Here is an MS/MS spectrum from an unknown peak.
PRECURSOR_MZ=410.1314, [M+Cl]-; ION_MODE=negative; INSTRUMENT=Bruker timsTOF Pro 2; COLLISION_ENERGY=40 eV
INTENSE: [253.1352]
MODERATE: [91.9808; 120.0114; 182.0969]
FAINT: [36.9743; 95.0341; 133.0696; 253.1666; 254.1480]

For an [M+Cl]- ion, the uncharged species has mass 410.1314 - 34.9694 = 375.1620 Da.
formula_candidates=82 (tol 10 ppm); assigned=C19H25N3O3S; error=+0.9 ppm; rdbe=9
Product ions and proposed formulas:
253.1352 C16H17N2O-, loss of C3H8ClNO2S
120.0114 C3H6NO2S-, loss of C16H19ClN2O
91.9808 CH2NO2S-, loss of C18H23ClN2O
Fragment-to-structure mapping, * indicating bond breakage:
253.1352 *CCC(=O)N1CCCCC1c1cc2ccccc2[nH]1
120.0114 *N1CCCS1(=O)=O
Taken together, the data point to O=C(CCN1CCCS1(=O)=O)N1CCCCC1c1cc2ccccc2[nH]1 (C19H25N3O3S).
